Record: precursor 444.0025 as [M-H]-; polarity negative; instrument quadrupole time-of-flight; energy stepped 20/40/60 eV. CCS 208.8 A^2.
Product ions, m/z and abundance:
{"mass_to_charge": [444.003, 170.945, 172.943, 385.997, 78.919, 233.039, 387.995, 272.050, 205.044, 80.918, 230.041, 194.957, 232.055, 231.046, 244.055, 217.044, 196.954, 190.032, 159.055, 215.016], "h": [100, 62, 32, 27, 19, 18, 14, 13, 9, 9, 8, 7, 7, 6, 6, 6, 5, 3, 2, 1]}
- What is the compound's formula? C19H16BrN3O3S
- Predicted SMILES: CC(=O)Nc1ccc(-c2csc(NC(=O)COc3ccc(Br)cc3)n2)cc1
